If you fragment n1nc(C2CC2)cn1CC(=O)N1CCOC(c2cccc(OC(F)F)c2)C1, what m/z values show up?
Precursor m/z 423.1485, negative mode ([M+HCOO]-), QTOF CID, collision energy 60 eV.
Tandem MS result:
strong (> 30 %) at m/z 108.055 [C5H6N3-],122.072 [C6H8N3-],135.044 [C8H7O2-],178.086 [C10H12NO2-],185.038,185.045.
medium (5–30 %) at m/z 94.066,117.035 [C8H5O-],119.048,120.033 [C6H4N2O-],135.059,144.046,147.024,147.046,165.035,220.099.
CCS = 190.7
